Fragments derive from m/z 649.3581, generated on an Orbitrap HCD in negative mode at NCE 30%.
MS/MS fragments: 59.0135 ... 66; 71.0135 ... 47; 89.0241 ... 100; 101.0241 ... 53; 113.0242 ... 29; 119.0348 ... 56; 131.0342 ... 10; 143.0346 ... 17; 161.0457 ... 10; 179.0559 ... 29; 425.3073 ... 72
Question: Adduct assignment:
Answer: [M-H]-
Question: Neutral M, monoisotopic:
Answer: 650.3666
Question: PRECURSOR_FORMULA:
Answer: C35H53O11-
Question: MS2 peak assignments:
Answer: 425.3073 C28H41O3-, 119.0348 C4H7O4-, 101.0241 C4H5O3-, 89.0241 C3H5O3-, 59.0135 C2H3O2-
Question: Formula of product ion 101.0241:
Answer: C4H5O3-
Question: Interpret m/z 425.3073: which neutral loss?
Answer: C7H12O8
Question: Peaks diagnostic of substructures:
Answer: 113.0242 = hexuronic-acid or hexose ring fragment; 59.0135 = acetate or sugar cross-ring ion
Question: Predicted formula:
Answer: C35H54O11
Question: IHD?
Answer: 9
Question: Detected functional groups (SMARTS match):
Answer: carboxylic acid, alcohol, glycoside
Question: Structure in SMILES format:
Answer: CC1(C)CCC2(C(=O)O)CCC3=C(CCC4C3(C)CCC3C4(C)CC(O)C(OC4OC(CO)C(O)C(O)C4O)C3(C)C(=O)O)C2C1
Question: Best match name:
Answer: Fallaxsaponin A
